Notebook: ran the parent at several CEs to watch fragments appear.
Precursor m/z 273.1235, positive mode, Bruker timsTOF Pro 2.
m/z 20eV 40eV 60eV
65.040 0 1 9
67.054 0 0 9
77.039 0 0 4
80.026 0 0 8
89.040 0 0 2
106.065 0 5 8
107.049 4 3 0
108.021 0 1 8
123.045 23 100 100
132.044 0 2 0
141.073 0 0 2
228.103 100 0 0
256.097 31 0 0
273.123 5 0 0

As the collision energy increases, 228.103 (C14H14NO2+) gives way to 123.045 (C7H7O2+) as the dominant ion.
Which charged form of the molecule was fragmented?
[M+H]+
What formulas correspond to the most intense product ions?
256.097 C15H14NO3+; 228.103 C14H14NO2+; 123.045 C7H7O2+
Neutral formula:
C15H16N2O3
Compound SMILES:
CCc1ccc(C(=O)Nc2ccc(CC(N)=O)cc2)o1
